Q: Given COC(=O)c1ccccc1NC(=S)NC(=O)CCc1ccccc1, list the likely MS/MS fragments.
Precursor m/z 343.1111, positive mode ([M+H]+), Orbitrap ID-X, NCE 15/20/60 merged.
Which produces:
mass 91.0539 | h 167 | ann C7H7+
mass 92.0491 | h 69 | ann C6H6N+
mass 105.0696 | h 633 | ann C8H9+
mass 120.0442 | h 999 | ann C7H6NO+
mass 133.0647 | h 106 | ann C9H9O+
mass 150.0913 | h 395 | ann C9H12NO+
mass 152.0705 | h 795 | ann C8H10NO2+
mass 162.0008 | h 441 | ann C8H4NOS+
mass 179.0275 | h 209 | ann C8H7N2OS+
mass 194.0271 | h 38 | ann C9H8NO2S+
mass 211.0537 | h 81 | ann C9H11N2O2S+
mass 252.1021 | h 24
mass 311.0852 | h 102 | ann C17H15N2O2S+
mass 343.1099 | h 48 | ann C18H19N2O3S+
